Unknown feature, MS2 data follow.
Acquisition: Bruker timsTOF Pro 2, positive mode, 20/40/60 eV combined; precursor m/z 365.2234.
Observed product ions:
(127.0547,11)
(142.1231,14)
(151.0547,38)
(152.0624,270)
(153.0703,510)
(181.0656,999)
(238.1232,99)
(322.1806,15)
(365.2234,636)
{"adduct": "[M+H]+", "neutral_mass": "364.2151", "precursor_ion": "C23H29N2O2+", "fragments": "238.1232 C16H16NO+, 181.0656 C13H9O+, 153.0703 C12H9+, 152.0624 C12H8+, 151.0547 C12H7+", "formula": "C23H28N2O2", "groups": "amide, tertiary amine, benzene ring", "smiles": "O=C(c1ccccc1-c1ccccc1)N1CCCN(CC2CCCO2)CC1", "name": "1-{[1,1'-biphenyl]-2-carbonyl}-4-[(oxolan-2-yl)methyl]-1,4-diazepane"}
